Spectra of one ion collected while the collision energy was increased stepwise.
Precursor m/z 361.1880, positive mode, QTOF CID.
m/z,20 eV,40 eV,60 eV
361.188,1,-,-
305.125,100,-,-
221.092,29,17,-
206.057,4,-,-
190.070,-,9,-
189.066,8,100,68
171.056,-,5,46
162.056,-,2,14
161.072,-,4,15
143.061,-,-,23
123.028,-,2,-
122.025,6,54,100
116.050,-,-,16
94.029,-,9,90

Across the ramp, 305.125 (C14H17N4O4+) is the base peak at the low end and 122.025 (C6H4NO2+) at the high end.
Q: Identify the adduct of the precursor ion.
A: [M+H]+
Q: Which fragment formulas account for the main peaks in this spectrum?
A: 305.125 C14H17N4O4+, 221.092 C11H13N2O3+, 189.066 C10H9N2O2+, 171.056 C10H7N2O+, 162.056 C9H8NO2+, 161.072 C9H9N2O+, 143.061 C9H7N2+, 122.025 C6H4NO2+
Q: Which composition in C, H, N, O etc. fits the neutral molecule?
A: C18H24N4O4
Q: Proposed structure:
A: CCC(C)Oc1cc(C(=O)N2CC(OC)CC2c2nnc(C)o2)ccn1
